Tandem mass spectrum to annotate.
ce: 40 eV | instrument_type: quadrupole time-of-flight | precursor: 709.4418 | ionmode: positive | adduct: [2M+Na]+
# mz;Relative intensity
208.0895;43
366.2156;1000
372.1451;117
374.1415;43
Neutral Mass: 343.2260
Formula: C20H29N3O2
Smiles: CCOC1CC(N(C)C(=O)c2cnc(C3CC3)nc2)C12CCCCC2
